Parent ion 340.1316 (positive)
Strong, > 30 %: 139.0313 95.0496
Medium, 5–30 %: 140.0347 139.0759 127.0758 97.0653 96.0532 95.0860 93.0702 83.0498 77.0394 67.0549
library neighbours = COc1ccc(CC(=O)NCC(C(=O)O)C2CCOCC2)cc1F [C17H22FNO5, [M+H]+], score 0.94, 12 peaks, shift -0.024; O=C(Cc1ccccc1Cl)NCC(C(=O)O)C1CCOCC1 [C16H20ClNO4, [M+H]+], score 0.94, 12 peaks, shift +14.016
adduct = [M+H]+
candidate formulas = C14H23ClFNO5 (-1.6 ppm), C17H22ClNO4 (+1.7 ppm), C16H22NO5P (+2.3 ppm), C15H18FN3O5 (+3.8 ppm), C20H18FNO3 (-8.1 ppm); 58 CHNOPSFCl formulas within 10 ppm
formula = C17H22ClNO4
fragments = 139.0759 C8H11O2+; 139.0313 C8H8Cl+; 127.0758 C7H11O2+; 95.0496 C6H7O+; 83.0498 C5H7O+
smiles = Cc1cccc(CC(=O)NCC(C(=O)O)C2CCOCC2)c1Cl
instrument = Bruker timsTOF Pro 2
collision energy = 40 eV
ccs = 174.7
